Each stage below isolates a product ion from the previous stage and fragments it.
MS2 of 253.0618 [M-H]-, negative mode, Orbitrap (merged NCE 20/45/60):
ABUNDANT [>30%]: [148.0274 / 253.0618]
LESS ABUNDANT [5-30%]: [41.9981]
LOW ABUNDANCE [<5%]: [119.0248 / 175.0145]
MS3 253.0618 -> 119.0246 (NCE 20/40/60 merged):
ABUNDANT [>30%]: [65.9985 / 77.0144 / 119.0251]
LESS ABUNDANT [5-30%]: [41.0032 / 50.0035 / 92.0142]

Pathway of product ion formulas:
C14H9N2O3- -(C8H6O2)-> C6H3N2O-
Formula	C14H10N2O3
Smiles	c1ccc(C(=O)Nc2ccc3oc(=O)[nH]c3c2)cc1
